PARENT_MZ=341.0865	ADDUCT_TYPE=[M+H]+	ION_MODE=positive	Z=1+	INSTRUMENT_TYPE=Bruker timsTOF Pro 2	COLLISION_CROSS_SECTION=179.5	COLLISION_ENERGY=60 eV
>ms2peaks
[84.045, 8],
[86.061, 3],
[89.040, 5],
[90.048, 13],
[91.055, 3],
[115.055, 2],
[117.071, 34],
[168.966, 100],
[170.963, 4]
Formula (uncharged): C15H21BrN2O2
Predicted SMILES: CCC(NC(=O)CC1CNCCO1)c1ccc(Br)cc1
